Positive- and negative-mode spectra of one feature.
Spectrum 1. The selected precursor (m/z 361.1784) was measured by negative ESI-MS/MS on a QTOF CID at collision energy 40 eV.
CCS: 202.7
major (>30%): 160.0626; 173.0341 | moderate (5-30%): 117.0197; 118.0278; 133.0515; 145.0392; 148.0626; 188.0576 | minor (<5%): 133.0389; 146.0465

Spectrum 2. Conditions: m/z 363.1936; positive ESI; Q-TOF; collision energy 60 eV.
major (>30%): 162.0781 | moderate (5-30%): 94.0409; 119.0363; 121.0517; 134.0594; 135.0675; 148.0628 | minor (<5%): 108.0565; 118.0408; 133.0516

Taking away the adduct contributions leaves 362.1857 from 361.1784 as [M-H]-, 362.1863 from 363.1936 as [M+H]+.
Q: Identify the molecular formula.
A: C20H22N6O
Q: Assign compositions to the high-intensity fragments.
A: from the [M+H]+ precursor, 162.0781 C7H8N5+, 148.0628 C6H6N5+, 134.0594 C8H8NO+, 121.0517 C5H5N4+, 119.0363 C5H3N4+
Q: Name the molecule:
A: 2-[methyl(7H-purin-6-yl)amino]-1-[4-(2-methylphenyl)-1,2,3,6-tetrahydropyridin-1-yl]ethan-1-one
Q: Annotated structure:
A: Cc1ccccc1C1=CCN(C(=O)CN(C)c2ncnc3nc[nH]c23)CC1
